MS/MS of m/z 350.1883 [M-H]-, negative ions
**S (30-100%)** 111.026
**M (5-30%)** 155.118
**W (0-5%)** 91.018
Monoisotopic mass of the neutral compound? 351.1958. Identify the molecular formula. C18H26FN3O3. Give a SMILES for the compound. CCNC(=O)C1CCCN(C(=O)NC(C)COc2ccc(F)cc2)C1. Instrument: Bruker timsTOF Pro 2. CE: 20/40/60 eV combined. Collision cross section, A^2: 185.9.
